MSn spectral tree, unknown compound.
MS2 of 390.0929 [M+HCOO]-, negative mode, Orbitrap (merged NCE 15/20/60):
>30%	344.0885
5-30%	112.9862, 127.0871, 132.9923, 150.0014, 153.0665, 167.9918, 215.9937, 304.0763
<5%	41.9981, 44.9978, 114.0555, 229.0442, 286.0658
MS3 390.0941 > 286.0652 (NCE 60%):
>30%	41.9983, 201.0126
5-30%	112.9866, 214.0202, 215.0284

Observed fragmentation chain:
C15H18F2N3O5S- -(CH6F2O3)-> C14H12N3O2S-
Question: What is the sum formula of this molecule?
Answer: C14H17F2N3O3S
Question: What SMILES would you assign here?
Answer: CNC(=O)C1CCCN1C(=O)CNC(=O)c1ccsc1C(F)F
